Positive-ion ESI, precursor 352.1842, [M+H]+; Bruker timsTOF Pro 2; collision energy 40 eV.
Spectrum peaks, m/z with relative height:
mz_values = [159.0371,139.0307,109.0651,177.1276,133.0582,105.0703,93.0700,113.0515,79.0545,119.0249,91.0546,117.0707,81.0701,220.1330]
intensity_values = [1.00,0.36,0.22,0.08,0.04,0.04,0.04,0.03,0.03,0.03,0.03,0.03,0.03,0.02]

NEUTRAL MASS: 351.1758
PRECURSOR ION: C18H24F2N3O2+
FORMULA: C18H23F2N3O2
RDBE: 8
SMILES: CCc1ccc(C2CCCCCN2C(=O)c2ccnn2CC(F)F)o1
